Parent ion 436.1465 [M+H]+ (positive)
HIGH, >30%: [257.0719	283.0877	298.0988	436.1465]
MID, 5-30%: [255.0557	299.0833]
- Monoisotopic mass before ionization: 435.1394
- Formula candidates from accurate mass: C17H29Cl2F2NO5 (+0.3 ppm), C24H19F2N3O3 (-0.5 ppm), C16H23F2N5O5S (+1.0 ppm); 104 CHNOPSFCl formulas within 5 ppm
- What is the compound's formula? C24H19F2N3O3
- Write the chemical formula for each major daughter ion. 299.0833 C16H12FN2O3+; 298.0988 C16H13FN3O2+; 283.0877 C16H12FN2O2+; 257.0719 C14H10FN2O2+
- SMILES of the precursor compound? Cc1noc2nc(-c3ccc(F)cc3)cc(C(=O)N3CCOC(c4cccc(F)c4)C3)c12
- MS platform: Orbitrap ID-X
- Collision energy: 20% (normalized)
